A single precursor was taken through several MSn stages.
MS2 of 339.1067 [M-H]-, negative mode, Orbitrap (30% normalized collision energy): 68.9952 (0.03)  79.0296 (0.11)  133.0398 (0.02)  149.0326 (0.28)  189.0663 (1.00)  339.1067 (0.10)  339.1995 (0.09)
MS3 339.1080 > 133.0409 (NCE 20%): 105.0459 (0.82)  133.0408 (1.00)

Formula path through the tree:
C15H14F3N4O2- -(C8H9F3N2O)-> C7H5N2O-
FORMULA: C15H15F3N4O2
SMILES: c1(C(F)(F)F)cc(C(=O)Nc2ccc(NC(=O)CC)cc2)n(C)n1
